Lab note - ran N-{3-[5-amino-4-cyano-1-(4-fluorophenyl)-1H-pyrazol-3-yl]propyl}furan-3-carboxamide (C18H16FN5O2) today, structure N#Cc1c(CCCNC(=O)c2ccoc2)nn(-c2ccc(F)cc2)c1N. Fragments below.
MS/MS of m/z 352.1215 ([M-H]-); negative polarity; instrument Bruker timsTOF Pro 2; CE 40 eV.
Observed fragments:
INTENSE [30-100%]: 90.0096	352.1206	258.1122
MODERATE [5-30%]: 135.0362	214.0663	118.0406
FAINT [0-5%]: 213.0585
